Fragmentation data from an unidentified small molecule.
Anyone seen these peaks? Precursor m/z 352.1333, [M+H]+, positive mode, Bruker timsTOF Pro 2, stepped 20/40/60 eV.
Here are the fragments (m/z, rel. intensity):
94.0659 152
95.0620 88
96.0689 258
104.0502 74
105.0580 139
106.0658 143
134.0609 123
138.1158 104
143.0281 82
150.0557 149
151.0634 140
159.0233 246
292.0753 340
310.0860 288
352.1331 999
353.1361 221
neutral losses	C3H6 (propene) to 310.0860
formula	C16H21N3O4S
smiles	Cc1nn(C(C)C)c(C)c1S(=O)(=O)Nc1cccc(C(=O)O)c1C
